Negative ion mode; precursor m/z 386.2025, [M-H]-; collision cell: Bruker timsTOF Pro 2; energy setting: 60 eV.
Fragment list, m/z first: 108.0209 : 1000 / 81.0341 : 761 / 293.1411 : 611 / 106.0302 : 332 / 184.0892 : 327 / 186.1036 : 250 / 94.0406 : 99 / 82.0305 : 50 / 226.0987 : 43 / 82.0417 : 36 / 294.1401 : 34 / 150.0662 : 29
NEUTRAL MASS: 387.2093
FRAGMENTS: 293.1411 C17H17N4O-, 226.0987 C13H12N3O-, 186.1036 C11H12N3-, 184.0892 C11H10N3-, 108.0209 C4H2N3O-, 94.0406 C4H4N3-, 82.0417 C3H4N3-, 82.0305 C4H4NO-
FORMULA: C20H29N5OS
SMILES: CSC1CN(CC(=O)N=c2cc[nH]n2Cc2cccc(C)c2)CC1N(C)C
